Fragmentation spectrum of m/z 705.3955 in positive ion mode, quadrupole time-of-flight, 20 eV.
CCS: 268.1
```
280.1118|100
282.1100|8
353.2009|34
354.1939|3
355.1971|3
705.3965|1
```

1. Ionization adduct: [2M+H]+
2. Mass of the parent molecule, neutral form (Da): 352.1933
3. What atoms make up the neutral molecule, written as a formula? C17H28N4O2S
